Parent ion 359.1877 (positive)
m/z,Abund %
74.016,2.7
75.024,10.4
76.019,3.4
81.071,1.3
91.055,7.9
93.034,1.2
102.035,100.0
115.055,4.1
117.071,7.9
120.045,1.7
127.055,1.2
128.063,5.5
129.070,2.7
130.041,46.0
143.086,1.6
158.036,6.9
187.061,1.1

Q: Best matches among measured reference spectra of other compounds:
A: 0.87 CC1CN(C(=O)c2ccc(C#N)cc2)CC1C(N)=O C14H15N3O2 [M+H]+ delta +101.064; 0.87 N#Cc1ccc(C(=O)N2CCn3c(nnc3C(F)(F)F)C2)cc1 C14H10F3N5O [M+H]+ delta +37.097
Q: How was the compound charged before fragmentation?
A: [M+H]+
Q: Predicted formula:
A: C22H22N4O
Q: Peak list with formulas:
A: 158.036 C8H4N3O+; 130.041 C7H4N3+; 128.063 C10H8+; 117.071 C9H9+; 115.055 C9H7+; 102.035 C7H4N+; 91.055 C7H7+; 75.024 C6H3+
Q: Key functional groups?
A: amide; benzene ring
Q: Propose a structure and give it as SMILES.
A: O=C(c1nnc2ccccc2n1)N1CC2(CCCCC2)C1c1ccccc1
Q: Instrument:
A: Bruker timsTOF Pro 2
Q: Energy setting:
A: 60 eV
Q: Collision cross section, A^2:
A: 188.6
